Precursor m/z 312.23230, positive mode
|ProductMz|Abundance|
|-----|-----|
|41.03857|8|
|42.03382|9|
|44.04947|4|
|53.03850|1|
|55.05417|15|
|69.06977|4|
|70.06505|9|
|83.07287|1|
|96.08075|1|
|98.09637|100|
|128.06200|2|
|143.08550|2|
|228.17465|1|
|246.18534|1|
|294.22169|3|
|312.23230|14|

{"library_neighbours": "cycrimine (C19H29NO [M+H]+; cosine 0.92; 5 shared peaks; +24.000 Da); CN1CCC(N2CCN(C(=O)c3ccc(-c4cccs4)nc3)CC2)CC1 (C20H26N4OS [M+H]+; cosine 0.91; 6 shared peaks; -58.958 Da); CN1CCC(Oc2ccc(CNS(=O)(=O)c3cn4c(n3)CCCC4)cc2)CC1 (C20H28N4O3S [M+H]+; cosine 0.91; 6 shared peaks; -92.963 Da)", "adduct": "[M+H]+", "neutral_mass": "311.2249", "candidate_formulas": "C21H29NO (+0.4 ppm), C13H31ClFN5 (-0.6 ppm), C16H29F4N (+4.5 ppm); 5 CHNOPSFCl formulas within 5 ppm", "formula": "C21H29NO", "fragments": "98.09637 C6H12N+, 70.06505 C4H8N+, 55.05417 C4H7+", "rdbe": "8", "class": "Organic nitrogen compounds > Organonitrogen compounds > Amines", "groups": "alcohol, tertiary amine, benzene ring, piperidine", "smiles": "OC(CCN1CCCCC1)(c1ccccc1)C1CC2C=CC1C2", "name": "biperiden", "instrument": "Orbitrap ID-X, MSn scans merged into one pseudo-MS2", "collision_energy": "NCE 20/30/40/60 merged"}
